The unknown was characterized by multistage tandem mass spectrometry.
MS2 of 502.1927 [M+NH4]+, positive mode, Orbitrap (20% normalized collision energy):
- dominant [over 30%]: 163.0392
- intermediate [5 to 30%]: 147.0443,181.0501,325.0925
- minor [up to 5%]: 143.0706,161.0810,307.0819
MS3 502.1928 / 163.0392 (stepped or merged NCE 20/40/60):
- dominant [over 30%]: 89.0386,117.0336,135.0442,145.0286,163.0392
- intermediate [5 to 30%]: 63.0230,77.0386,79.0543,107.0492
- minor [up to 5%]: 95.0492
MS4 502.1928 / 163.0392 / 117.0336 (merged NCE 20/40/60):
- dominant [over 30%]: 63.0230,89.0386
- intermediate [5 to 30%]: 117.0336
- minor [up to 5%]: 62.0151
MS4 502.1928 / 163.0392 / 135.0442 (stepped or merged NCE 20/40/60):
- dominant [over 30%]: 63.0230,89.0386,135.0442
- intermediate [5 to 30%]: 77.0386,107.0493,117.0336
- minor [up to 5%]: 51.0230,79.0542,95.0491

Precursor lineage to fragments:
C22H32NO12+, minus C13H25NO9 gives C9H7O3+, minus CH2O2 gives C8H5O+
C22H32NO12+, minus C13H25NO9 gives C9H7O3+, minus CO gives C8H7O2+
Q: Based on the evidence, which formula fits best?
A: C22H28O12
Q: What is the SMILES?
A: CC(COC1OC(COC(=O)C=Cc2ccc(O)c(O)c2)C(O)C(O)C1O)C1(O)COC(=O)C1
